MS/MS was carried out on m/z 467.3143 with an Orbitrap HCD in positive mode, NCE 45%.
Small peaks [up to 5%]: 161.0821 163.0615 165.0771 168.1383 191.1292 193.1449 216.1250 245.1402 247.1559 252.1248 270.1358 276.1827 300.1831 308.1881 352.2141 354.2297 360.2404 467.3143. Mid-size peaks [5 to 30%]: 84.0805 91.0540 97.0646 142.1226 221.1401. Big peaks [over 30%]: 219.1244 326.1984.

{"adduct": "[M+H]+", "formula": "C26H38N6O2", "smiles": "c1(C(=O)NCc2ccccc2)cnc(N2CCN(CC3CCCOC3)CC2)nc1NCC(C)C"}
